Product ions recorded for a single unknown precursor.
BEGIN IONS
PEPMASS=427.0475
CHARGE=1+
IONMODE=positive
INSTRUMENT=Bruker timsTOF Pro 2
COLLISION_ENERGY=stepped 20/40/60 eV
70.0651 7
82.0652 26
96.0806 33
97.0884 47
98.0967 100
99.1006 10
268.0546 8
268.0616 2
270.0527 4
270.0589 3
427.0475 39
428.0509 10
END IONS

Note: [M+H]+ assumed; M = 427.0475 - 1.0073 = 426.0402 Da.
The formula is C18H20BrFN2O2S (-2.5 ppm, RDBE 9).
Can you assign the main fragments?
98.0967 C6H12N+, loss of C12H9BrFNO2S
97.0884 C6H11N+, loss of C12H10BrFNO2S
96.0806 C6H10N+, loss of C12H11BrFNO2S
82.0652 C5H8N+, loss of C13H13BrFNO2S
70.0651 C4H8N+, loss of C14H13BrFNO2S
Possible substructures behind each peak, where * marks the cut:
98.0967 *C1CCN(C)CC1
97.0884 *C1CCN(C)CC1
96.0806 *C1CCN(C)CC1
82.0652 *C1CCN(*)CC1
Pretty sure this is N-(4-bromophenyl)-3-fluoro-N-(1-methylpiperidin-4-yl)benzene-1-sulfonamide, C18H20BrFN2O2S, SMILES CN1CCC(N(c2ccc(Br)cc2)S(=O)(=O)c2cccc(F)c2)CC1.
